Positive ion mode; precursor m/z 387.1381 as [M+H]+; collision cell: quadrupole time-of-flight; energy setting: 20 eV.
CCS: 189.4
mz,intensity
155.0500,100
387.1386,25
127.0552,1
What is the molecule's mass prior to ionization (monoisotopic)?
386.1300
Anyone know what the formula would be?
C20H22N2O4S
Fragment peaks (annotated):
155.0500 C11H7O+
Functional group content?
amide; sulfone; benzene ring; piperazine
Give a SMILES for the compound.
O=C(c1ccc2ccccc2c1)N1CCN(C(=O)C2CCS(=O)(=O)C2)CC1
